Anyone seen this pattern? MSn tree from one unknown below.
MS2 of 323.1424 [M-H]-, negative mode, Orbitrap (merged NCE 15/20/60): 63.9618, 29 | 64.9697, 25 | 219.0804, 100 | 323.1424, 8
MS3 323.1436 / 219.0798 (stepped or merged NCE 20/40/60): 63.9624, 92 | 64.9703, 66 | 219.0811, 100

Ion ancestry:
C16H23N2O3S-, minus C8H8 gives C8H15N2O3S-
Formula	C16H24N2O3S
Smiles	C1COCCC1N1CC(NS(=O)(=O)CCc2ccccc2)C1
